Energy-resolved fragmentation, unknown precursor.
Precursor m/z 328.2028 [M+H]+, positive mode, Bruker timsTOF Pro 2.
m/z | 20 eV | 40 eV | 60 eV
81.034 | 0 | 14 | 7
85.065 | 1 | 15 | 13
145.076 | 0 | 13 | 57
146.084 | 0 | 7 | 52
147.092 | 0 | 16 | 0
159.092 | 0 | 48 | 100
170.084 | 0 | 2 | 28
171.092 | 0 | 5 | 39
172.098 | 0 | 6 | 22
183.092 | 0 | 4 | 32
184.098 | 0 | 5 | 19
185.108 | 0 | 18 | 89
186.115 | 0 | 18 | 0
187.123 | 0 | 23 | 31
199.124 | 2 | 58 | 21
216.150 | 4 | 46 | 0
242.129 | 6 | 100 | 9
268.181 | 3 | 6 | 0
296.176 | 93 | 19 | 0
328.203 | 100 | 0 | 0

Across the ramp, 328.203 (C19H26N3O2+) is the base peak at the low end and 159.092 (C10H11N2+) at the high end.
1. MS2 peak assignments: 296.176 C18H22N3O+; 242.129 C14H16N3O+; 216.150 C13H18N3+; 199.124 C13H15N2+; 187.123 C12H15N2+; 186.115 C12H14N2+; 185.108 C12H13N2+; 184.098 C12H12N2+
2. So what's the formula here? C19H25N3O2
3. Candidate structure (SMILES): COC(C(=O)N1CCCC(c2nc3cc(C)ccc3[nH]2)C1)C1CC1
